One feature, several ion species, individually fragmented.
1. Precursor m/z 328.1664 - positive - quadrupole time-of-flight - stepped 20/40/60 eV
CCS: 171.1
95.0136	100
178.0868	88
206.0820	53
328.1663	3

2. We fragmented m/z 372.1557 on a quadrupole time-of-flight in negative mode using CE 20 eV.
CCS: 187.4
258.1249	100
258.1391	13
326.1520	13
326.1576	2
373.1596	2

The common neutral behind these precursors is 327.1591 from 328.1664 as [M+H]+, 327.1575 from 372.1557 as [M+HCOO]-.
Question: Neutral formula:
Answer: C18H21N3O3
Question: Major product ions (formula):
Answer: from the [M+H]+ precursor, 206.0820 C11H12NO3+; 178.0868 C10H12NO2+; 95.0136 C5H3O2+
Question: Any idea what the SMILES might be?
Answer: O=C(NCCc1cccnc1)C1CCCCN1C(=O)c1ccco1
